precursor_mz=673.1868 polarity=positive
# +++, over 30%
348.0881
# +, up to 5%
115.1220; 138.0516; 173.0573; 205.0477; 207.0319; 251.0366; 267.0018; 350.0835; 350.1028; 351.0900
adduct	[2M+Na]+
formula	C15H19NO5S
fragments	348.0881 C15H19NNaO5S+
smiles	CCCS(=O)(=O)c1ccccc1C(=O)N1CCC(C(=O)O)C1
name	1-[2-(propane-1-sulfonyl)benzoyl]pyrrolidine-3-carboxylic acid
instrument	Bruker timsTOF Pro 2
collision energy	60 eV
ccs	241.7
